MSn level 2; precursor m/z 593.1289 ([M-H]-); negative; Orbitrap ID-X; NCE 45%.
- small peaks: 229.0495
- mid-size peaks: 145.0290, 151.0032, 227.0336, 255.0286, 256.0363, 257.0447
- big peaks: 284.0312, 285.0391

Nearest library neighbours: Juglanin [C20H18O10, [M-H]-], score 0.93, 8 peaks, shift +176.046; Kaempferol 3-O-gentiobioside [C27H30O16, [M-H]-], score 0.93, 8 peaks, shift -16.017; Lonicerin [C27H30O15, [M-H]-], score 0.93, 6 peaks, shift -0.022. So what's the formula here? C30H26O13. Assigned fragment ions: 285.0391 C15H9O6-, 284.0312 C15H8O6-, 256.0363 C14H8O5-, 255.0286 C14H7O5-, 145.0290 C9H5O2-. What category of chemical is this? Phenylpropanoids and polyketides > Flavonoids > Flavonoid glycosides. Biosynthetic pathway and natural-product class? Shikimates and Phenylpropanoids; Flavonoids; Flavonols. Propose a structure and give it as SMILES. O=C(C=Cc1ccc(O)cc1)OCC1OC(Oc2c(-c3ccc(O)cc3)oc3cc(O)cc(O)c3c2=O)C(O)C(O)C1O. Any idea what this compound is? Tiliroside. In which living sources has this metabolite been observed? Quercus ilex, Phlomoides spectabilis, Pteridium aquilinum, Platanus orientalis, among others.
